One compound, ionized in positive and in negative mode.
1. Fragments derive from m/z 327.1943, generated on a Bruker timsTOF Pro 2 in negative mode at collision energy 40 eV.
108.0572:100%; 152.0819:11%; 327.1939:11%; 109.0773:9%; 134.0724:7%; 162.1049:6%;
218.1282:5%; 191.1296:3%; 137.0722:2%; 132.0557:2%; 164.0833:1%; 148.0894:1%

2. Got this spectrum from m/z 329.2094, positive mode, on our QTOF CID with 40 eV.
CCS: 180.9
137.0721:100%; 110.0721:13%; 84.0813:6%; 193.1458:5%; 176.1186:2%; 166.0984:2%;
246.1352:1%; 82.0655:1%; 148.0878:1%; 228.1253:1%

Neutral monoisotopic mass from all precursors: 328.2016 from 327.1943 as [M-H]-; 328.2021 from 329.2094 as [M+H]+.
- Neutral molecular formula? C17H24N6O
- Determine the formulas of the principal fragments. from the [M-H]- precursor, 162.1049 C9H12N3-; 152.0819 C7H10N3O-; 134.0724 C7H8N3-; 109.0773 C6H9N2-; 108.0572 C5H6N3-
- SMILES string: CCCc1cc(C(=O)N2CCC(Nc3ccc(C)nn3)CC2)[nH]n1
